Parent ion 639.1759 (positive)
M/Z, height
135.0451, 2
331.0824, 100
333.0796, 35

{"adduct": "[2M+Na]+", "formula": "C15H17ClN2O3", "groups": "amide, lactam, benzene ring, aryl chloride", "smiles": "CC1CN(C(=O)CN2CCCC2=O)c2cccc(Cl)c2O1", "instrument": "Bruker timsTOF Pro 2", "collision_energy": "20/40/60 eV combined", "ccs": "243.4"}
